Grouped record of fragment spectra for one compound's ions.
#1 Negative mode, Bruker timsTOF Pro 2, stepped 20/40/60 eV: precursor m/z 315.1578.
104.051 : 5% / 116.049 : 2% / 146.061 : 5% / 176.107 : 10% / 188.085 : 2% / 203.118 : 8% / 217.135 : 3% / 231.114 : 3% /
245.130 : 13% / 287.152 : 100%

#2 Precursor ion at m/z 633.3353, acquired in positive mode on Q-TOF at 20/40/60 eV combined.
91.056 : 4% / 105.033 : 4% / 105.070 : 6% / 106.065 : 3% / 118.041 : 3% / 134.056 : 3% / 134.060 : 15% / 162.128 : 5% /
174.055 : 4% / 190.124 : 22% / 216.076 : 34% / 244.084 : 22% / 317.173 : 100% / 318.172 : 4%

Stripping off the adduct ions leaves 316.1651 from 315.1578 as [M-H]-, 316.1640 from 633.3353 as [2M+H]+.
Which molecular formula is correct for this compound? C15H20N6O2. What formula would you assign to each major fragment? from the [2M+H]+ precursor, 317.173 C15H21N6O2+, 244.084 C11H10N5O2+, 190.124 C12H16NO+, 162.128 C11H16N+, 134.060 C8H8NO+. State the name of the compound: N-(butan-2-yl)-4-{[2-(1H-1,2,3,4-tetrazol-1-yl)acetamido]methyl}benzamide. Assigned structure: CCC(C)NC(=O)c1ccc(CNC(=O)Cn2cnnn2)cc1.
